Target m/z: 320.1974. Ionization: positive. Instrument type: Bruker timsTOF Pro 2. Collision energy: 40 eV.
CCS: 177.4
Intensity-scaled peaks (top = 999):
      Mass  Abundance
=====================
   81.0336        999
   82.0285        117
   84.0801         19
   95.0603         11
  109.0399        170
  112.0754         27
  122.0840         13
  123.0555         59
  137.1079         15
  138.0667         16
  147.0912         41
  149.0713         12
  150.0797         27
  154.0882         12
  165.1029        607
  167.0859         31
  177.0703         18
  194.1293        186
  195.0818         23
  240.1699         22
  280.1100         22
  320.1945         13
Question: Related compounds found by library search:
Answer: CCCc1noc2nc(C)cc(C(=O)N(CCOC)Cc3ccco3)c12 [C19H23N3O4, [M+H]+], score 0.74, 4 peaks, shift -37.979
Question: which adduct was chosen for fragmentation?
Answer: [M+H]+
Question: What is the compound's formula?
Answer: C17H25N3O3
Question: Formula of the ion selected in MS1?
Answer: C17H26N3O3+
Question: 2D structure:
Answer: COCCN(Cc1ccco1)C(=O)c1cn(C)nc1C(C)(C)C
